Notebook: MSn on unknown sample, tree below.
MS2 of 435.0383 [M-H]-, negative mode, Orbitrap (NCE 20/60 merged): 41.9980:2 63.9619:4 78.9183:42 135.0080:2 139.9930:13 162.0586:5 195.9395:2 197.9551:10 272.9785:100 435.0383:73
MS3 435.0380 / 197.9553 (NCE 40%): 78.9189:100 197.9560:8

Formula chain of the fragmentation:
C19H20BrN2O3S-, minus C12H15NO2S gives C7H5BrNO-
Suggest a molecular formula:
C19H21BrN2O3S
Annotated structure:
CN(C1CCCC1)S(=O)(=O)c1ccc(C(=O)Nc2cccc(Br)c2)cc1
